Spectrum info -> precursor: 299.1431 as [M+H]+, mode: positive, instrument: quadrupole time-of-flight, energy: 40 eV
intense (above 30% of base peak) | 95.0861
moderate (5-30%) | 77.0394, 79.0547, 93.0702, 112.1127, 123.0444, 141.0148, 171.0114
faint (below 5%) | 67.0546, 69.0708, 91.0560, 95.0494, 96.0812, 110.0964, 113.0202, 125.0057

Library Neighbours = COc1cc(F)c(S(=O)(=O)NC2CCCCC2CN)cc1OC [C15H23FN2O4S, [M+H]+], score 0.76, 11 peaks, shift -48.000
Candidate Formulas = C14H22N2O3S (+2.4 ppm), C8H23N6O2PS (+5.8 ppm), C12H19FN6S (-5.9 ppm), C14H25ClF2S (+8.3 ppm); 31 CHNOPSFCl formulas within 10 ppm
Formula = C14H22N2O3S
Precursor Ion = C14H23N2O3S+
Diagnostic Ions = 77.0394 = phenyl
Smiles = COc1ccccc1S(=O)(=O)NC1CCCCC1CN
